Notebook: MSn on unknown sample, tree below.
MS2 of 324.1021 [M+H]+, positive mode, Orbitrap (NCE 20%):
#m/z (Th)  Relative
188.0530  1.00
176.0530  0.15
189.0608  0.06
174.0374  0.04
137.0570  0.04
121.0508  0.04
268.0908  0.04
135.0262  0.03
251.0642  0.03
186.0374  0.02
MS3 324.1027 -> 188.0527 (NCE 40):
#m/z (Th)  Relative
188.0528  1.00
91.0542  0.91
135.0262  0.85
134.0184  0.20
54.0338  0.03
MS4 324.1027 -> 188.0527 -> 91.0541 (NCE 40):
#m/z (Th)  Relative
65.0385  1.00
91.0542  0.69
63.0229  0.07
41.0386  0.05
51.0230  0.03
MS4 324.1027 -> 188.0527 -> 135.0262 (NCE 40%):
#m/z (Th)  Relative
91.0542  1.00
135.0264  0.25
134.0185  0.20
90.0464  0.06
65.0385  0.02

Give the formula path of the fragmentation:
C15H14N7S+ -(C4H4N6)-> C11H10NS+ -(C3H3N)-> C8H7S+
1. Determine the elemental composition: C15H13N7S
2. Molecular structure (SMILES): c1ccc(-c2csc(CCNc3ccc4nnnn4n3)n2)cc1
